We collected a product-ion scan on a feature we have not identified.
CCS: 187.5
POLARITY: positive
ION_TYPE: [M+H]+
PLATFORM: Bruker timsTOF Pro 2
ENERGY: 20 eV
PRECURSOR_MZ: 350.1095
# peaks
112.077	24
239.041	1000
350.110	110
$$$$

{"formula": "C17H20ClN3OS", "smiles": "Cc1nc(NC(=O)C2CCC(N)C2)sc1Cc1cccc(Cl)c1"}
